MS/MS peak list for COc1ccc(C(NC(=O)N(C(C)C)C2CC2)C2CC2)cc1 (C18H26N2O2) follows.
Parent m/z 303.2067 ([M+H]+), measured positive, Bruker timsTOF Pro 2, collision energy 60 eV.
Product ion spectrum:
m/e:
77.040, 91.055, 103.055, 121.066, 128.063, 129.071, 131.050, 146.074
RA:
16, 63, 32, 100, 31, 23, 62, 48
CCS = 250.1
